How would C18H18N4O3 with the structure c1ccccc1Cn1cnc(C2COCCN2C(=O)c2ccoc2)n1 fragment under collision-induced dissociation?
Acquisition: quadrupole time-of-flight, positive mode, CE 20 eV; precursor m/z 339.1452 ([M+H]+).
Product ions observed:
High (>30%): 138.056, 339.146 | Mid (5-30%): 91.055, 95.013, 202.098, 254.093 | Low (<5%): 185.060, 243.125
